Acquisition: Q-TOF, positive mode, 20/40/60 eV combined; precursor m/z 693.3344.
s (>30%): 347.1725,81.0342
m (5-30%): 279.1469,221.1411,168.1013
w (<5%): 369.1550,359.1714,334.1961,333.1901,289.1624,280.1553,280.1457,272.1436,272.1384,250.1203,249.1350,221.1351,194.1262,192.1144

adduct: [2M+H]+
formula: C17H22N4O4
fragments: 279.1469 C13H19N4O3+; 249.1350 C12H17N4O2+; 221.1411 C11H17N4O+; 168.1013 C9H14NO2+; 81.0342 C5H5O+
rdbe: 9
smiles: Cn1c(C2C(C3CC3)CCN2C(=O)COCc2ccco2)n[nH]c1=O
